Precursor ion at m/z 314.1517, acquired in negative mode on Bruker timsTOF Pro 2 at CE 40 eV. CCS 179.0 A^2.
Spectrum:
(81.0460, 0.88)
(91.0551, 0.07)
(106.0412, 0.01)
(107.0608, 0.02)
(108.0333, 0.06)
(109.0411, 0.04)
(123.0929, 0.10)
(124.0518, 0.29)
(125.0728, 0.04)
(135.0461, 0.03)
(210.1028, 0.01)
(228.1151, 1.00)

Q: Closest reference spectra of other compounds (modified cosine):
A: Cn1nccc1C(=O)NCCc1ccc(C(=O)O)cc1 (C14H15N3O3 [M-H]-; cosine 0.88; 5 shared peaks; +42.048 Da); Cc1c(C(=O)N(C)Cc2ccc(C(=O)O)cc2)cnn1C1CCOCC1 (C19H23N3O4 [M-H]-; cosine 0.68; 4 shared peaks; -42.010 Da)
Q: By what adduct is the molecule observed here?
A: [M-H]-
Q: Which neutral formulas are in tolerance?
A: C10H27ClN5O2P (-0.4 ppm), C14H22FN3O4 (-1.5 ppm), C8H23FN7O3P (+1.8 ppm), C17H21N3O3 (+2.2 ppm), C15H20F3N3O (+9.9 ppm); 34 CHNOPSFCl formulas within 10 ppm
Q: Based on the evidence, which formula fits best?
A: C17H21N3O3
Q: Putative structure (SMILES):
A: Cc1nn(C(C)C)cc1C(=O)NCCc1ccc(C(=O)O)cc1
